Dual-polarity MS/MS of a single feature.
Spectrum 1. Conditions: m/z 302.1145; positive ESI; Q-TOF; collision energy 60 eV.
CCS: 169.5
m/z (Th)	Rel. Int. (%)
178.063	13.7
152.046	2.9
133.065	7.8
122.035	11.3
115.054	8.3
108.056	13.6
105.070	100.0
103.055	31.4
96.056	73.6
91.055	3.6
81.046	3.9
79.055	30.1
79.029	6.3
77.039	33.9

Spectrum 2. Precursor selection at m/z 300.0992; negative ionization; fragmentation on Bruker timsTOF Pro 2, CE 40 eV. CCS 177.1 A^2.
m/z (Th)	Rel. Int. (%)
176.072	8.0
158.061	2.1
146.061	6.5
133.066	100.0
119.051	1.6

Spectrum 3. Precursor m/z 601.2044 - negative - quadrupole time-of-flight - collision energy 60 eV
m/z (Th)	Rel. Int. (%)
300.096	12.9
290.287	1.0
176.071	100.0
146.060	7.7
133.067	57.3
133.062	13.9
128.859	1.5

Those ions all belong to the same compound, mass 301.1072 from 302.1145 as [M+H]+; 301.1065 from 300.0992 as [M-H]-; 301.1058 from 601.2044 as [2M-H]-.
{"formula": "C15H15N3O4", "fragments": "from the [M+H]+ precursor, 105.070 C8H9+; 103.055 C8H7+; 96.056 C4H6N3+; 79.055 C6H7+; 77.039 C6H5+", "smiles": "O=C(O)Cn1ccc(NC(=O)C2COc3ccccc3C2)n1", "name": "2-[3-(3,4-dihydro-2H-1-benzopyran-3-amido)-1H-pyrazol-1-yl]acetic acid"}
